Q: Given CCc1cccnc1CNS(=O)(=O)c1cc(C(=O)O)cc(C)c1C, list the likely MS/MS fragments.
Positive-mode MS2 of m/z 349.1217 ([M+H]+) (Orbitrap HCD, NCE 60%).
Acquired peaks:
120.0805 100
118.0648 36
110.0598 16
149.0594 15
95.0488 15
91.0539 14
121.0644 12
79.0539 8
103.0539 8
92.0493 6
135.0913 6
93.0695 5
119.0726 5
80.0491 4
104.0491 4
65.0383 3
